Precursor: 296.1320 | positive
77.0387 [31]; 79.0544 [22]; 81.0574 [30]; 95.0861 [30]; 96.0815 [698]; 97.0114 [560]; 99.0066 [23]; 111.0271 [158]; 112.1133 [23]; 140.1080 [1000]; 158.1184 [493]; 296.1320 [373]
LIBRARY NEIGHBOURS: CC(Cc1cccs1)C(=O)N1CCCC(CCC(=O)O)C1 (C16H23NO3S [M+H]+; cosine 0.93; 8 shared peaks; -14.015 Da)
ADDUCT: [M+H]+
NEUTRAL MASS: 295.1242
FORMULA: C15H21NO3S
SMILES: OC(=O)CCC1CCCN(C(=O)CCc2ccsc2)C1
INSTRUMENT: Bruker timsTOF Pro 2
COLLISION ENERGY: 20/40/60 eV combined
CCS: 166.7
